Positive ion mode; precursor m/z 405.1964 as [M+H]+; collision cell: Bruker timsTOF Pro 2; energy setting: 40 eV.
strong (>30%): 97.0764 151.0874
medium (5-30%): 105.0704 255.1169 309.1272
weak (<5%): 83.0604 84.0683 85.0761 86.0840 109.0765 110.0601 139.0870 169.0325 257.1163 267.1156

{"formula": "C20H28N4O3S", "smiles": "Cc1ccc(C)c(S(=O)(=O)N2CCN(C(=O)CCn3nc(C)cc3C)CC2)c1"}
